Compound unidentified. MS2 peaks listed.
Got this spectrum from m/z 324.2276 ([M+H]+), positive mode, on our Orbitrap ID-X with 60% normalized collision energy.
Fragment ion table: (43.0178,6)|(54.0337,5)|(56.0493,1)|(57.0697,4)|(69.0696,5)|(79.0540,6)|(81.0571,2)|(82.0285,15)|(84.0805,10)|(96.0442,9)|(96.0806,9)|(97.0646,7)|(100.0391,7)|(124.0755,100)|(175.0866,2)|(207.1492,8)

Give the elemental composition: C17H29N3O3
Known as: tert-butyl N-(1-{[5-(propan-2-yl)-1,3-oxazol-4-yl]methyl}piperidin-4-yl)carbamate
SMILES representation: CC(C)c1ocnc1CN1CCC(NC(=O)OC(C)(C)C)CC1
